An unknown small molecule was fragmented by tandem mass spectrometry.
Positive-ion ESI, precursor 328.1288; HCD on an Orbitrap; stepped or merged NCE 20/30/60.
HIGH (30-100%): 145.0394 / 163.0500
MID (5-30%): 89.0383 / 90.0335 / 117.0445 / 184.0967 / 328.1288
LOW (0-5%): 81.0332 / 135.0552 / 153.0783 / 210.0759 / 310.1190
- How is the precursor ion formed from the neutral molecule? [M+H]+
- Neutral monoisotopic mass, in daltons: 327.1219
- Precursor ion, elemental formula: C17H18N3O4+
- Assign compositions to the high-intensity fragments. 184.0967 C9H14NO3+; 145.0394 C8H5N2O+; 117.0445 C7H5N2+
- Composition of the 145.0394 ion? C8H5N2O+
- what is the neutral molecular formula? C17H17N3O4
- Propose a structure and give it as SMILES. COc1c(OC)cc(NC(=O)c2n[nH]c3ccccc23)cc1OC
